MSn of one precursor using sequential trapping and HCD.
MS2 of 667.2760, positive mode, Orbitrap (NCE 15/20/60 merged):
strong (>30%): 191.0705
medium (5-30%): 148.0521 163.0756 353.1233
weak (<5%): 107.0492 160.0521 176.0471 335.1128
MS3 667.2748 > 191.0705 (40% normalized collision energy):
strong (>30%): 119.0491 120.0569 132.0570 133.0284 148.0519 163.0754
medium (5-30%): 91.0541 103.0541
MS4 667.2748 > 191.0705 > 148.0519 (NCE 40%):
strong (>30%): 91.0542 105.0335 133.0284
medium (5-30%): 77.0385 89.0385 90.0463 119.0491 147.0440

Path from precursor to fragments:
C36H43O12+ -(C25H32O9)-> C11H11O3+ -(C2H3O)-> C9H8O2+
Question: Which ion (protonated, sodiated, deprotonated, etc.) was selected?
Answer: [M+H]+
Question: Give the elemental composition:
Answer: C36H42O12
Question: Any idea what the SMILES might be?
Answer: COc1ccc(C=CC(=O)OCC2OC(OC(CCc3ccc(O)cc3)CC(=O)CCc3ccc(O)cc3)C(O)C(O)C2O)cc1OC
